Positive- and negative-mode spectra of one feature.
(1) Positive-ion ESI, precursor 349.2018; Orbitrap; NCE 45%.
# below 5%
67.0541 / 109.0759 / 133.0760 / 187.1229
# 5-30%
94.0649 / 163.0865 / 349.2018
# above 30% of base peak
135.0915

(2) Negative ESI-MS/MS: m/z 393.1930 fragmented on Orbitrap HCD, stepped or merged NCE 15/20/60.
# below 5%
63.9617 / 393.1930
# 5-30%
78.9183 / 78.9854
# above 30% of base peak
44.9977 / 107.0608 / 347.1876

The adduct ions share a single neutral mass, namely 348.1945 from 349.2018 as [M+H]+, 348.1948 from 393.1930 as [M+HCOO]-.
1. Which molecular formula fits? C21H24N4O
2. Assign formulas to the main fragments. from the [M+H]+ precursor, 187.1229 C12H15N2+; 163.0865 C9H11N2O+; 135.0915 C8H11N2+; 94.0649 C6H8N+
3. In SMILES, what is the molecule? Cc1nc2c([nH]1)CC(C(=O)N1CCC(C#N)(c3ccccc3)CC1)CC2
